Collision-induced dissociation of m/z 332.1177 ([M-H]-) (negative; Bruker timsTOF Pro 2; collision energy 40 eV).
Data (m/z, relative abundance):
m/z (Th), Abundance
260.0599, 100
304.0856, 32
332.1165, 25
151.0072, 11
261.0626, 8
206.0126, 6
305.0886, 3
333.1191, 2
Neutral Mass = 333.1244
Neutral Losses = C2H4 (ethylene) to 304.0856
Formula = C17H20ClN3O2
Smiles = O=C(c1n[nH]c2ccc(Cl)cc12)N1CCC(OC2CCC2)CC1
